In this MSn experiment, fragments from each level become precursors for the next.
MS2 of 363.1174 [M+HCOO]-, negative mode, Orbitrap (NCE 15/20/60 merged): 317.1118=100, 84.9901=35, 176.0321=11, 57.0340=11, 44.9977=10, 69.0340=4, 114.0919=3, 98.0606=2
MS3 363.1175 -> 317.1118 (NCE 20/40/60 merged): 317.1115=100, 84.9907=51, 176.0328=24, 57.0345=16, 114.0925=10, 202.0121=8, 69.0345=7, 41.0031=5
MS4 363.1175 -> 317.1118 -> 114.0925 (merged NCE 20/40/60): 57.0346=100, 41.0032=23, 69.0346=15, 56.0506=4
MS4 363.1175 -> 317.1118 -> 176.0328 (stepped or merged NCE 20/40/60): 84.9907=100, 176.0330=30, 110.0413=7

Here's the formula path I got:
C15H18F3N2O5- -(CH2O2)-> C14H16F3N2O3- -(C8H4F3NO2)-> C6H12NO-
C15H18F3N2O5- -(CH2O2)-> C14H16F3N2O3- -(C7H11NO2)-> C7H5F3NO-
1. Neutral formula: C14H17F3N2O3
2. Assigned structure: CC1(O)CCN(C(=O)Nc2ccc(OC(F)(F)F)cc2)CC1
